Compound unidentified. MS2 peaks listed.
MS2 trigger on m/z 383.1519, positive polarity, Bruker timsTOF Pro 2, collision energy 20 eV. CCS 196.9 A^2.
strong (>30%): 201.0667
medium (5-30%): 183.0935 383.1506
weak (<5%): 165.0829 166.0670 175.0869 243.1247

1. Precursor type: [M+H]+
2. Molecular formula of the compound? C20H19FN4O3
3. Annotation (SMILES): COc1ccc(-c2n[nH]cc2C(=O)NCCNC(=O)c2ccc(F)cc2)cc1
4. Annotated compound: 4-fluoro-N-(2-{[3-(4-methoxyphenyl)-1H-pyrazol-4-yl]formamido}ethyl)benzamide
